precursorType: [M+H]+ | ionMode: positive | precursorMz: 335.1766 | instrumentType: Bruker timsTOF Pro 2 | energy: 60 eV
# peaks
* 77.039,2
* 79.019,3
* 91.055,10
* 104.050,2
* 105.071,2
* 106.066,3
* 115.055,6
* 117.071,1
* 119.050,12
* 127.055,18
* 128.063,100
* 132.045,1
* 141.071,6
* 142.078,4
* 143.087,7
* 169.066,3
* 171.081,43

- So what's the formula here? C21H22N2O2
- SMILES: Cc1ccc(-c2ccc(CNc3cccc(C(=O)N(C)C)c3)o2)cc1
- Proposed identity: N,N-dimethyl-3-({[5-(4-methylphenyl)furan-2-yl]methyl}amino)benzamide
